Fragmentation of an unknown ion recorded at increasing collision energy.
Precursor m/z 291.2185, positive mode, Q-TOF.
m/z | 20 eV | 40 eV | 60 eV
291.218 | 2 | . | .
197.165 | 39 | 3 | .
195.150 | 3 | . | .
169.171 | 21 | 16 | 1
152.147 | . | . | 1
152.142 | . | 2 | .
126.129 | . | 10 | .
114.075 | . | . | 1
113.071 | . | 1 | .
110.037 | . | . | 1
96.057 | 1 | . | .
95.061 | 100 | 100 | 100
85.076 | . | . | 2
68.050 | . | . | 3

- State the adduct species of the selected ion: [M+H]+
- Fragment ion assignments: 197.165 C11H21N2O+, 169.171 C10H21N2+, 95.061 C5H7N2+
- Deduce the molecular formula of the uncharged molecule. C16H26N4O
- Elucidated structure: Cc1n[nH]cc1CN1CCNC(=O)C1CC1CCCCC1
